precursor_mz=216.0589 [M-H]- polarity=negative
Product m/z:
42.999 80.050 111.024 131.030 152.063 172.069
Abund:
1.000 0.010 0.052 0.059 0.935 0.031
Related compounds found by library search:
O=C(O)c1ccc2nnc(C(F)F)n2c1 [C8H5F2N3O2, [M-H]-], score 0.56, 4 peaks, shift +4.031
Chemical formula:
C8H9F2N3O2
Q: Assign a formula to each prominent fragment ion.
172.069 C7H8F2N3-, 152.063 C7H7FN3-, 131.030 C4H3F2N3-, 111.024 C4H2FN3-
Give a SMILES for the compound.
O=C(O)C1CCc2nnc(C(F)F)n2C1
Instrument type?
Orbitrap ID-X
Collision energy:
NCE 60%
